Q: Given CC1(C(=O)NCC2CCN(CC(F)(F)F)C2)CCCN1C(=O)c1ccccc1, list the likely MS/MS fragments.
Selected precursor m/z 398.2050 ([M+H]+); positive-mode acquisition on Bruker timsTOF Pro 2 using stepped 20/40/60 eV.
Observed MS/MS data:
strong (>30%): 105.0345 188.1079 216.1028 [C13H14NO2+] 398.2063 [C20H27F3N3O2+]
medium (5-30%): 77.0400
weak (<5%): 380.1958 [C20H25F3N3O+]
CCS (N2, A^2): 182.9
